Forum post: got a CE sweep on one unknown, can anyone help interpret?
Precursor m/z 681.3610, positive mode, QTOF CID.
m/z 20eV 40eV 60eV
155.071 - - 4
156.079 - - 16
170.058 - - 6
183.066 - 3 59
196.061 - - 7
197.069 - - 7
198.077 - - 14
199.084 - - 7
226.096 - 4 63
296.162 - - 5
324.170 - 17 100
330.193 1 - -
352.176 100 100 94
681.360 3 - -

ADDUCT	[2M+Na]+
FORMULA	C17H23N5O2
SMILES	CN(Cc1nnn(CC2(O)CCCCC2)n1)C(=O)c1ccccc1
NAME	N-({2-[(1-hydroxycyclohexyl)methyl]-2H-1,2,3,4-tetrazol-5-yl}methyl)-N-methylbenzamide
